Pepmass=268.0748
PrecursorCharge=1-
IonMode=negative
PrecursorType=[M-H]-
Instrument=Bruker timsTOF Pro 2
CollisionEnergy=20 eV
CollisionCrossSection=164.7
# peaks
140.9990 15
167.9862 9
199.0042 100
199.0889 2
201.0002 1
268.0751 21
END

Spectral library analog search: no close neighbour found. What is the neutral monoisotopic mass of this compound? 269.0819. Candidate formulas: C13H16ClNO3 (+0.8 ppm), C11H12FN3O4 (+3.3 ppm), C9H17F2N3S2 (-4.2 ppm); 24 CHNOPSFCl formulas within 10 ppm. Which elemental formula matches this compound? C13H16ClNO3. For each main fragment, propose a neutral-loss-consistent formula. 199.0042 C8H6ClNO3-; 167.9862 C7H3ClNO2-. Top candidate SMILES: O=C(CO)Nc1ccc(OC2CCCC2)c(Cl)c1.
